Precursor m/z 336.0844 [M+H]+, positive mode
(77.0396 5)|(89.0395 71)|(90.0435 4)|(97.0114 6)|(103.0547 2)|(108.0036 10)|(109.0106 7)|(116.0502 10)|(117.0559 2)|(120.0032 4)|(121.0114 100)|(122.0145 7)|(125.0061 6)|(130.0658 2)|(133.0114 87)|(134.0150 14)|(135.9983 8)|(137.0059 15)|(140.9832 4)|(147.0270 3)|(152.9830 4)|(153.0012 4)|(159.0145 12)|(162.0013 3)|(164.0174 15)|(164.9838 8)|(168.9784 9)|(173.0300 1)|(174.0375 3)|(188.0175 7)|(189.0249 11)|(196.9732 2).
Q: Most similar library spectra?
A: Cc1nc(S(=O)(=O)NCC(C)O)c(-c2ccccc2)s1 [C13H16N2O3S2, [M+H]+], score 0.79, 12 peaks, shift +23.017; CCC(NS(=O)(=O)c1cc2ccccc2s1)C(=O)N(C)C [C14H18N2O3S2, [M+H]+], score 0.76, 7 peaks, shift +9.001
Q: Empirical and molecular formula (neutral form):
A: C15H17N3O2S2
Q: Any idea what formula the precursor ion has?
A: C15H18N3O2S2+
Q: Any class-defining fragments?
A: 77.0396 = phenyl
Q: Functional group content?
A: nitrile; sulfonamide; benzene ring; thiazole
Q: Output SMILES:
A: Cc1nc(S(=O)(=O)N(C)C(C)CC#N)c(-c2ccccc2)s1
Q: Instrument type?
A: Bruker timsTOF Pro 2
Q: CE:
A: 60 eV
Q: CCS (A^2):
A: 168.2
